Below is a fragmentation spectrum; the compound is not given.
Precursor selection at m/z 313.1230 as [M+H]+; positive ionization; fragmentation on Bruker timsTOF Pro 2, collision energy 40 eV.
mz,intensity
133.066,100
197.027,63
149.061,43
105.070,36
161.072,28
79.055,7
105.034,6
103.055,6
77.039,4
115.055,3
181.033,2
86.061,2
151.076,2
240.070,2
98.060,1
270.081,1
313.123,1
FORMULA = C14H20N2O4S
SMILES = NCC1CN(S(=O)(=O)c2ccc3c(c2)CCCO3)CCO1
